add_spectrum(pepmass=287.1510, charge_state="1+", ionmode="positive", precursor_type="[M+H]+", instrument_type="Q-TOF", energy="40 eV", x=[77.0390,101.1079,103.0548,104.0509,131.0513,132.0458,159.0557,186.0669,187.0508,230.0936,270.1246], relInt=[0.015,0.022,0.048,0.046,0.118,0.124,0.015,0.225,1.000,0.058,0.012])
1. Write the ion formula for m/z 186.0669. C10H8N3O+
2. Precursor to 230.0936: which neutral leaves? C3H7N
3. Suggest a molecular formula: C15H18N4O2
4. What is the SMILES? CC1CN(C(=O)c2cc(-c3ccccc3O)[nH]n2)CCN1
